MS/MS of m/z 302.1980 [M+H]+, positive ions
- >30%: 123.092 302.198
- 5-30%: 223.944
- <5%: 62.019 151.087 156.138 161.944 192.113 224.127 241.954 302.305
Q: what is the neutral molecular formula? C16H23N5O
Label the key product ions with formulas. 123.092 C7H11N2+
Give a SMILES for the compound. c12c(ncnc1OCC)CCN(CCc1cnn(CC)c1)C2
Instrument: Orbitrap ID-X
CE: NCE 15%
